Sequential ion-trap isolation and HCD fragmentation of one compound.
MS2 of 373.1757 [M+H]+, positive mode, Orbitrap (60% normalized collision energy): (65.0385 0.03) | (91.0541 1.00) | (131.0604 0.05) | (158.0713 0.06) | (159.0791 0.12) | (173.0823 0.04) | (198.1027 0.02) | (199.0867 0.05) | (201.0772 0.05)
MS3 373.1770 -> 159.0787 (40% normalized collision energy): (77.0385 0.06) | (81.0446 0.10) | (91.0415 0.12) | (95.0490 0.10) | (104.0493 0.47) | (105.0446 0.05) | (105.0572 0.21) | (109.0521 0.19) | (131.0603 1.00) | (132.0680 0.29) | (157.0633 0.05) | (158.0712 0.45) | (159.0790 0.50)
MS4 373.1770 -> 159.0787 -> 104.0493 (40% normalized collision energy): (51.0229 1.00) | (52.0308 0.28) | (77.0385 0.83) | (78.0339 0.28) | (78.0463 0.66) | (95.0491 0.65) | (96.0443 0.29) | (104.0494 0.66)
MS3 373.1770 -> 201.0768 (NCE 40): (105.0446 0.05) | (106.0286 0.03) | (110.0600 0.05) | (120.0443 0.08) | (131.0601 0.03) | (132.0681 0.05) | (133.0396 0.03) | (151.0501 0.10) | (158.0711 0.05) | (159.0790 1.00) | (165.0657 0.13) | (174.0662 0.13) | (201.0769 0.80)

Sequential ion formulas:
C21H21N6O+ -(C12H12N3O)-> C9H9N3+
C21H21N6O+ -(C11H12N2)-> C10H9N4O+
1. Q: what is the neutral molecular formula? C21H20N6O
2. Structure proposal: Cc1c(C(=O)NCc2ccc(-n3ccnc3)nc2)cnn1Cc1ccccc1
